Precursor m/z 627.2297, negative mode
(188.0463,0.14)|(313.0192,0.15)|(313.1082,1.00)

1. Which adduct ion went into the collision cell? [2M-H]-
2. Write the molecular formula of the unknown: C16H15FN4O2
3. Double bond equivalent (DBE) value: 11
4. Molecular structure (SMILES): Fc1ccc(NC(=O)Cc2c(C)[nH]c3ccnn3c2=O)c(C)c1
5. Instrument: Bruker timsTOF Pro 2
6. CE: 40 eV
7. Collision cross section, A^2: 252.9
